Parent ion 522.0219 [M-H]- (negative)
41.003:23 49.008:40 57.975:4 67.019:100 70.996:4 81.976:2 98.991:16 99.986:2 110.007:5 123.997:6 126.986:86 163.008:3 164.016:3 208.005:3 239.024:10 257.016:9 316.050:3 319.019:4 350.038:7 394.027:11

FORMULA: C19H17N5O7S3
CLASS: Beta lactams
SMILES: CON=C(C(=O)NC1C(=O)N2C(C(=O)O)=C(CSC(=O)c3ccco3)CSC12)c1csc(N)n1
NAME: Ceftiofur
INSTRUMENT: Orbitrap ID-X, MSn scans merged into one pseudo-MS2
COLLISION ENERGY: NCE 15/20/40/60 merged
